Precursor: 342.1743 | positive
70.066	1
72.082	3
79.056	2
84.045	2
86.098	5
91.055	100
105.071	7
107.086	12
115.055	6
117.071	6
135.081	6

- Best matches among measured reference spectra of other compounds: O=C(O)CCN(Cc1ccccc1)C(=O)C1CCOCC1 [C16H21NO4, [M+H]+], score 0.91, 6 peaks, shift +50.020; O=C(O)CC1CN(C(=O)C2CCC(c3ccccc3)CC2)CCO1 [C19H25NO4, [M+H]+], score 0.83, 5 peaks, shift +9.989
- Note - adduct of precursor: [M+H]+
- Give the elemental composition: C17H27NO4S
- Elucidated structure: CCN(C(=O)C(C)Oc1ccc(C)cc1)C(C)CS(=O)(=O)CC
- Chemical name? N-[1-(ethanesulfonyl)propan-2-yl]-N-ethyl-2-(4-methylphenoxy)propanamide
- Instrument: Bruker timsTOF Pro 2
- Energy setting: 60 eV
- Collision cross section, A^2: 178.6
